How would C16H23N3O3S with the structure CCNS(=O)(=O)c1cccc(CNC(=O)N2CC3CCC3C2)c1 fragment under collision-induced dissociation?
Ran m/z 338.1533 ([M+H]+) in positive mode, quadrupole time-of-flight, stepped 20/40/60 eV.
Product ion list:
65.0386	3
68.0495	2
77.0387	5
79.0544	19
80.0497	2
81.0700	44
91.0544	27
96.0811	7
98.0967	100
116.0499	6
124.0761	13
134.0606	9
155.0168	3
338.1538	61
Ion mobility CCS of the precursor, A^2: 182.4
